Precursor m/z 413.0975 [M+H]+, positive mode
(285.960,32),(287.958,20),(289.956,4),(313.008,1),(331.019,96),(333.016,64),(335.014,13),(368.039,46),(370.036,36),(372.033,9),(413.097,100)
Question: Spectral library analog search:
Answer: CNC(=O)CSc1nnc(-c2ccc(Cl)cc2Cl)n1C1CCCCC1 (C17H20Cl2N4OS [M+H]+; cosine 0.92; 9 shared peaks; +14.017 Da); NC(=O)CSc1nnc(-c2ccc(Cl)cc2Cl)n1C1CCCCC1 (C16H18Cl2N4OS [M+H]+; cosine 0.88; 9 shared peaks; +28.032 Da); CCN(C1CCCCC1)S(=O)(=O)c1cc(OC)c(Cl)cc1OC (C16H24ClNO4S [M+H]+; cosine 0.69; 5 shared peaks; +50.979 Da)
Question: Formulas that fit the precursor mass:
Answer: C16H20F4N2O2S2 (0.0 ppm), C12H19F2N6O4PS (+2.0 ppm), C18H22Cl2N4OS (+2.6 ppm), C10H17ClF4N6O5 (+4.2 ppm); 254 CHNOPSFCl formulas within 10 ppm
Question: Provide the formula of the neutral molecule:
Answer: C18H22Cl2N4OS
Question: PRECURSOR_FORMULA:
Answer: C18H23Cl2N4OS+
Question: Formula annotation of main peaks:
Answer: 368.039 C16H16Cl2N3OS+; 331.019 C12H13Cl2N4OS+; 285.960 C10H6Cl2N3OS+
Question: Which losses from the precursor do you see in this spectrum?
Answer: C2H7N (dimethylamine or ethylamine) to 368.039
Question: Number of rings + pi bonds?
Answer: 9
Question: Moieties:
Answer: amide, thioether, benzene ring, aryl chloride
Question: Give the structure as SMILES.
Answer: c1c(Cl)ccc(-c2nnc(SCC(=O)NCC)n2C2CCCCC2)c1Cl
Question: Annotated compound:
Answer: 2-{[4-cyclohexyl-5-(2,4-dichlorophenyl)-4H-1,2,4-triazol-3-yl]sulfanyl}-N-ethylacetamide
Question: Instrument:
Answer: Bruker timsTOF Pro 2
Question: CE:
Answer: 20 eV
Question: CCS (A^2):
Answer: 197.9
